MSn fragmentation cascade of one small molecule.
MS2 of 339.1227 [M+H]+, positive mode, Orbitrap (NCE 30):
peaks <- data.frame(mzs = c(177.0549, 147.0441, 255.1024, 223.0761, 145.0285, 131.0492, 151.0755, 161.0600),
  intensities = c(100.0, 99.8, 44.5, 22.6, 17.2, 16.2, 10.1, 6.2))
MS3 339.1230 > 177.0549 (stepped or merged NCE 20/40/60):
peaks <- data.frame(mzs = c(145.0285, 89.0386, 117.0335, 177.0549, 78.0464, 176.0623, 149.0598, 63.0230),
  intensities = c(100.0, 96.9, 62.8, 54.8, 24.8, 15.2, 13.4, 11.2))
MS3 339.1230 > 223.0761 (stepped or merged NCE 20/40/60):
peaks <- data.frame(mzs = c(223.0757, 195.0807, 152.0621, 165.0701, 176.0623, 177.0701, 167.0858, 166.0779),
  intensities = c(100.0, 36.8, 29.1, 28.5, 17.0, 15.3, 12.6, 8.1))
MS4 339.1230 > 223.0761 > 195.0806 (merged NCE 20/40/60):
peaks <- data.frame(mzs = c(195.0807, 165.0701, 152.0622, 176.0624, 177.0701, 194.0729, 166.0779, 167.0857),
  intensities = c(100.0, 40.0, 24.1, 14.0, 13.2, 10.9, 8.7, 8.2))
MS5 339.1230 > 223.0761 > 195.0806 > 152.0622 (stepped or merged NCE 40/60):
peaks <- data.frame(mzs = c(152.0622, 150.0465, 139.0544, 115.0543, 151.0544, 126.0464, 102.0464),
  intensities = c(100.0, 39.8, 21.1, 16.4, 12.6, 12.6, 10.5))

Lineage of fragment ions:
C20H19O5+ -(C10H10O2)-> C10H9O3+
- Molecular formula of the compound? C20H18O5
- What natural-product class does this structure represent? Shikimates and Phenylpropanoids / Diarylheptanoids
- Proposed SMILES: COc1cc(C=CC(=O)CC(=O)C=Cc2ccc(O)cc2)ccc1O
- Name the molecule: Demethoxycurcumin
